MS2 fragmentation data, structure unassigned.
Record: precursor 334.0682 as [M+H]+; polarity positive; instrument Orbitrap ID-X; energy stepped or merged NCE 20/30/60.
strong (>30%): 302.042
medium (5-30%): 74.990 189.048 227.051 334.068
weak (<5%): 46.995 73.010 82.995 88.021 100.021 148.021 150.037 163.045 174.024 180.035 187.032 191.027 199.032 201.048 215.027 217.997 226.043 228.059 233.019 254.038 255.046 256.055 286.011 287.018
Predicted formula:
C15H15N3O2S2
Predicted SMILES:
COC(=O)c1c(SC)nn(-c2nc3c(C)cccc3s2)c1C
